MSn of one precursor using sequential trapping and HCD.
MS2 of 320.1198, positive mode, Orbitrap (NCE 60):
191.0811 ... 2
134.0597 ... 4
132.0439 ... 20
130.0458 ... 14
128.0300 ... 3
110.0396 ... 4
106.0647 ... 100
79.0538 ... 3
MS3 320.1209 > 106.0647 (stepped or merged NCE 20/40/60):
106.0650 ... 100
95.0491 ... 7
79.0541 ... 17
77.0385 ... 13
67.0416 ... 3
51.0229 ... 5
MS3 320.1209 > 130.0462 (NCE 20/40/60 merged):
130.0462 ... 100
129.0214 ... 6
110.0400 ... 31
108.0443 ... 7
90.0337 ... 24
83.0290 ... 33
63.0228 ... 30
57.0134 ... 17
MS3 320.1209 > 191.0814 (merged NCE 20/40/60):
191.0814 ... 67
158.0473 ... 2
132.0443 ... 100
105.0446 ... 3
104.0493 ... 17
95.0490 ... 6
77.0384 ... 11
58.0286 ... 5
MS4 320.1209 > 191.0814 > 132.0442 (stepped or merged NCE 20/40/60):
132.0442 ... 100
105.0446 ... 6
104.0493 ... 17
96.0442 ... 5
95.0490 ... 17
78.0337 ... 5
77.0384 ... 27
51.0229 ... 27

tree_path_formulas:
C16H16F2N3O2+ -(C9H8F2N2O2)-> C7H8N+
C16H16F2N3O2+ -(C10H10N2O2)-> C6H6F2N+
C16H16F2N3O2+ -(C6H5F2N)-> C10H11N2O2+ -(C2H5NO)-> C8H6NO+
1. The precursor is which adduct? [M+H]+
2. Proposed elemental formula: C16H15F2N3O2
3. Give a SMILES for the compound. CNC(=O)Cc1ccc(NC(=O)Nc2c(F)cccc2F)cc1
